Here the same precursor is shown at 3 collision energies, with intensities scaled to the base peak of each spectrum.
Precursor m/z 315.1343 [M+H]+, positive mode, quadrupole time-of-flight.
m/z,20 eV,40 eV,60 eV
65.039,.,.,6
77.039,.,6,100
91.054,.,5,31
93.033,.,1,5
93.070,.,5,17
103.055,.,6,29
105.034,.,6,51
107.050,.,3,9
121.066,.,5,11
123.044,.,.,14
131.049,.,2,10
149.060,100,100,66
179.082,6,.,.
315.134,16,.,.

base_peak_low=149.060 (C9H9O2+); base_peak_high=77.039 (C6H5+)
{"formula": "C17H18N2O4", "smiles": "COc1ccc(NC(=O)NCc2cccc3c2OCCO3)cc1"}
